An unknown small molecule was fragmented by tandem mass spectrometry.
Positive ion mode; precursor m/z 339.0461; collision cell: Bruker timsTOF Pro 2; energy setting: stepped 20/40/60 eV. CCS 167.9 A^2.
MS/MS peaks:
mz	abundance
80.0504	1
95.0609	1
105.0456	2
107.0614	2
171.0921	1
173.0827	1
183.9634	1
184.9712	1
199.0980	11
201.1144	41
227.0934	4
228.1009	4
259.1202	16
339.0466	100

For [M+H]+ the neutral molecule weighs 339.0461 - 1.0073 = 338.0388.
Allowing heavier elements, C13H15BrN4O2 fits at +2.9 ppm (RDBE 8).
Proposed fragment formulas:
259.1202 C13H15N4O2+, loss of hydrogen bromide (BrH)
228.1009 C12H12N4O+, loss of CH4BrO
227.0934 C12H11N4O+, loss of CH5BrO
201.1144 C11H13N4+, loss of C2H3BrO2
199.0980 C11H11N4+, loss of C2H5BrO2
What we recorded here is methyl 3-(4-bromo-1-methyl-1H-pyrrol-2-yl)-5H,6H,7H,8H-[1,2,4]triazolo[4,3-a]pyridine-6-carboxylate, with formula C13H15BrN4O2 and SMILES COC(=O)C1CCc2nnc(-c3cc(Br)cn3C)n2C1.
